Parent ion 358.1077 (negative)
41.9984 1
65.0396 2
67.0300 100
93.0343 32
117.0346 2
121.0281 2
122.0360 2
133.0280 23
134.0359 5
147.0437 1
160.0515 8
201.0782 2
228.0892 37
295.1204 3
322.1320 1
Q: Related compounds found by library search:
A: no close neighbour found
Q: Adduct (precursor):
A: [M+Cl]-
Q: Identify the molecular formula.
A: C17H17N5O2
Q: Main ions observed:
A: 228.0892 C11H10N5O-, 93.0343 C6H5O-, 67.0300 C3H3N2-
Q: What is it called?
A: 5-{[3-(1H-imidazol-1-yl)propyl]amino}-2-(phenoxymethyl)-1,3-oxazole-4-carbonitrile
Q: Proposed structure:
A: N#Cc1nc(COc2ccccc2)oc1NCCCn1ccnc1
Q: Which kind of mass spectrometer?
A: Orbitrap ID-X, MSn scans merged into one pseudo-MS2
Q: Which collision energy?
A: NCE 15/20/40/60 merged
